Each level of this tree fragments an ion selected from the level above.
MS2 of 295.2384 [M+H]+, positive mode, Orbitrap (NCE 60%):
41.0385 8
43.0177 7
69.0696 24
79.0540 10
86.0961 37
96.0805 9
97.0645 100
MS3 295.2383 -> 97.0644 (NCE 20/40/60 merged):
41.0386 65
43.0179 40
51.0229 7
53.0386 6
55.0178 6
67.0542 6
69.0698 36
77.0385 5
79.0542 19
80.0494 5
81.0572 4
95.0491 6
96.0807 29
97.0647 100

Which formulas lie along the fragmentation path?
C17H31N2O2+ -(C11H22N2O)-> C6H9O+
FORMULA	C17H30N2O2
SMILES	CC1(C)CC1C(=O)NCC1(N2CCCCC2)CCOCC1
